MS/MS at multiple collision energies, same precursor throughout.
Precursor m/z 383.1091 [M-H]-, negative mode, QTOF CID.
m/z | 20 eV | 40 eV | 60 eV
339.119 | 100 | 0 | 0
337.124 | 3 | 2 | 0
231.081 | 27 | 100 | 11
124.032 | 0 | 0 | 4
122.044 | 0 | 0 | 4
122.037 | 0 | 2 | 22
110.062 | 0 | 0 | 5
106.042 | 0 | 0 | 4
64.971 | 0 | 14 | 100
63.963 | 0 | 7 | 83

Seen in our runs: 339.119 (C16H20FN2O3S-) tops the low-energy scan, 64.971 (HO2S-) tops the high-energy scan.
- Which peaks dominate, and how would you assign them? 339.119 C16H20FN2O3S-, 64.971 HO2S-, 63.963 O2S-
- Which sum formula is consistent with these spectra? C17H21FN2O5S
- SMILES: C1CN(S(=O)(=O)c2cc(C)cc(C(=O)O)c2F)CCC12CCN(C)C2=O
